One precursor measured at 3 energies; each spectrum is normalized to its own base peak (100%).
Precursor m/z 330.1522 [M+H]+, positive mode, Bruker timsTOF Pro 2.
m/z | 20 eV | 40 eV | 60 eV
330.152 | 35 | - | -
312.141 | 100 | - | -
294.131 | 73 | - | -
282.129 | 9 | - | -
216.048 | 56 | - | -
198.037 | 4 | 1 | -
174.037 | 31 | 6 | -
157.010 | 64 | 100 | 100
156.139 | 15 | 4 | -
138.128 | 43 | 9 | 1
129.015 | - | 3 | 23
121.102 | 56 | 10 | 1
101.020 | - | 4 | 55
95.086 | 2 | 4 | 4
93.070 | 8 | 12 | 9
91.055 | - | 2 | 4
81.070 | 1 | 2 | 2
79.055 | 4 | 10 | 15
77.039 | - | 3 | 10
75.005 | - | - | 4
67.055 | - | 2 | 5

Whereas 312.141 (C16H20F2NO3+) is the most intense fragment under gentle conditions, 157.010 (C7H3F2O2+) prevails under harsh ones.
Question: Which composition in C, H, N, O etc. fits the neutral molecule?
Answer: C16H21F2NO4
Question: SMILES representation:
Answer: O=C(NC(CO)C(O)C1CCCCC1)c1ccc(O)c(F)c1F
